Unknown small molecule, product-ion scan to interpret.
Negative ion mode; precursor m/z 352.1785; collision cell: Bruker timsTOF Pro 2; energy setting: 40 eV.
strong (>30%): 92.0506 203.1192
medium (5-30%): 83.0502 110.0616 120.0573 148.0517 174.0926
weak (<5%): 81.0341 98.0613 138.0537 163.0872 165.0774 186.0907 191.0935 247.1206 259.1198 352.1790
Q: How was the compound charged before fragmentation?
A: [M-H]-
Q: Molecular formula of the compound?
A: C19H23N5O2
Q: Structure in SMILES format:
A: O=C(Nc1ccccc1)C1CCCN(C(=O)C2CCc3[nH]nnc3C2)C1
